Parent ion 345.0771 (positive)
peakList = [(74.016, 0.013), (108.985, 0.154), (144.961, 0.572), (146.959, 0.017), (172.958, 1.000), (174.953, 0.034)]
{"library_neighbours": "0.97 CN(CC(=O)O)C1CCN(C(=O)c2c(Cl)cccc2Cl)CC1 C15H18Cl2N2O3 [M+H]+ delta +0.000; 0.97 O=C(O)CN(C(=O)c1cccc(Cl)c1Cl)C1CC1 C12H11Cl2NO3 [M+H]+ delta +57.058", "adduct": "[M+H]+", "neutral_mass": "344.0694", "candidate_formulas": "C14H9F5N4O (+0.5 ppm), C15H18Cl2N2O3 (+1.1 ppm), C11H18F6OS2 (-1.5 ppm), C13H22ClFO3S2 (+4.4 ppm); 117 CHNOPSFCl formulas within 10 ppm", "formula": "C15H18Cl2N2O3", "fragments": "172.958 C7H3Cl2O+, 144.961 C6H3Cl2+, 108.985 C6H2Cl+", "rdbe": "7", "groups": "carboxylic acid; amide; tertiary amine; benzene ring; piperazine; aryl chloride", "smiles": "O=C(O)CCCN1CCN(C(=O)c2c(Cl)cccc2Cl)CC1", "instrument": "Bruker timsTOF Pro 2", "collision_energy": "60 eV", "ccs": "177.7"}
